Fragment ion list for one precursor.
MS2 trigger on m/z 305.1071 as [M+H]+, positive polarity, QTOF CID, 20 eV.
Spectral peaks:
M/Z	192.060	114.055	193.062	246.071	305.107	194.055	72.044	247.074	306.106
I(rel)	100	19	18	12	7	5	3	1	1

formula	C14H16N4O2S
smiles	CC(=O)NCCC(=O)Nc1nnc(Cc2ccccc2)s1
name	N-(5-benzyl-1,3,4-thiadiazol-2-yl)-3-acetamidopropanamide
